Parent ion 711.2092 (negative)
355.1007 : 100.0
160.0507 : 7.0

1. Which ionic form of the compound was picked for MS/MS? [2M-H]-
2. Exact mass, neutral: 356.1085
3. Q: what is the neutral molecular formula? C18H14F2N4O2
4. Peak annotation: 355.1007 C18H13F2N4O2-
5. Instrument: Bruker timsTOF Pro 2
6. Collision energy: 20 eV
7. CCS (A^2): 275.5
